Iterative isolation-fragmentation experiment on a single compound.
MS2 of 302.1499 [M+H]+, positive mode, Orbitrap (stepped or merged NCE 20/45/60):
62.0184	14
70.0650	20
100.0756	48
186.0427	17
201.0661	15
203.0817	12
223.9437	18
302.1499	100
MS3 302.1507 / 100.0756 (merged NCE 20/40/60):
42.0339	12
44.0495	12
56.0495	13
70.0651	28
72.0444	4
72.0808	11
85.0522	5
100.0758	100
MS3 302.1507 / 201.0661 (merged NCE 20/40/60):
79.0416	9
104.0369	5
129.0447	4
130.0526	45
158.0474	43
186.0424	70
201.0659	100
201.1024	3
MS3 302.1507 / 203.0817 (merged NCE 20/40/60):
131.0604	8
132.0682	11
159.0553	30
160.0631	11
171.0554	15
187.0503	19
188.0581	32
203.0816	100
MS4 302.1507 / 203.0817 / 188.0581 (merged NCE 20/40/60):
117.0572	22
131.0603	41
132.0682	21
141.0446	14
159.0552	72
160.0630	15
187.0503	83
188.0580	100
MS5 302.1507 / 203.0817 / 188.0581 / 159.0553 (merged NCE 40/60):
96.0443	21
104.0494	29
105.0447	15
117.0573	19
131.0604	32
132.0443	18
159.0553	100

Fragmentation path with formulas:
C16H20N3O3+, minus C11H10N2O2 gives C5H10NO+
C16H20N3O3+, minus C5H11NO gives C11H9N2O2+
C16H20N3O3+, minus C5H9NO gives C11H11N2O2+, minus CH3 gives C10H8N2O2+, minus CHO gives C9H7N2O+
- What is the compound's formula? C16H19N3O3
- Connectivity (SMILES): CN1CCOC(C(=O)Nc2ccc(OC)c3ncccc23)C1
